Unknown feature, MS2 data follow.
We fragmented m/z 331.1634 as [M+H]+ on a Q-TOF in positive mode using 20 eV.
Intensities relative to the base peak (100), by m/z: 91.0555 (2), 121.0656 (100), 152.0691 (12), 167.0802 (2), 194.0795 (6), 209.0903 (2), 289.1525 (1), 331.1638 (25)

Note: [M+H]+ assumed; M = 331.1634 - 1.0073 = 330.1561 Da.
Note: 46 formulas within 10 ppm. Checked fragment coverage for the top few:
C16H21F3N2O2 +1.9 ppm, 100%
C14H18N8O2 +2.6 ppm, 100%
C18H22N2O4 -5.6 ppm, 100%
The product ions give C16H21F3N2O2 and C14H18N8O2 the same support; formula: C16H21F3N2O2 (+1.9 ppm, RDBE 6).
Annotated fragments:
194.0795 C8H11F3NO+, loss of C8H11NO
152.0691 C6H9F3N+, loss of C10H13NO2
Structure: COc1cccc(CNC2CCC(C(F)(F)F)N(C(C)=O)C2)c1 (C16H21F3N2O2).
Similar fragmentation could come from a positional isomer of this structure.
